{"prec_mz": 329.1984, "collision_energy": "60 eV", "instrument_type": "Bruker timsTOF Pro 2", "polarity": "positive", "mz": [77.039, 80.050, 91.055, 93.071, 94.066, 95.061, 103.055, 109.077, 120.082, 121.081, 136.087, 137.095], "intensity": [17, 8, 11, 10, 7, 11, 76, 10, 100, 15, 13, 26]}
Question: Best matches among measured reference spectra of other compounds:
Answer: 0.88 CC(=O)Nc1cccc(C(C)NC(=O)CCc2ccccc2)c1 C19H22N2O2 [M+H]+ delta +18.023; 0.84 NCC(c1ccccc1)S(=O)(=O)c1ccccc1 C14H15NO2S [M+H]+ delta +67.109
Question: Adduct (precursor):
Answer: [M+H]+
Question: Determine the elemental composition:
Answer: C18H24N4O2
Question: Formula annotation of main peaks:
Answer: 120.082 C8H10N+, 103.055 C8H7+, 77.039 C6H5+
Question: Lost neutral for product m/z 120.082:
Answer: C10H15N3O2
Question: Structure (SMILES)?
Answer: C(c1ccccc1)C(N)C(=O)N1CCOC(C)(c2cnn(C)c2)C1
